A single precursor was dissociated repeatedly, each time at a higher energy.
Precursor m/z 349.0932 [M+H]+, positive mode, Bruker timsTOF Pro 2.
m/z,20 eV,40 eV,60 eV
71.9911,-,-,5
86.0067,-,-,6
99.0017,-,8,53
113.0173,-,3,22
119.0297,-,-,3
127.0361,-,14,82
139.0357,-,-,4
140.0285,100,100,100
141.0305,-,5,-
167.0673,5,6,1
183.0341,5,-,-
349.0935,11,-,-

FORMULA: C16H14F2N4OS
SMILES: Cc1nsc(NC(=O)NC2(c3c(F)cccc3F)CCC2)c1C#N
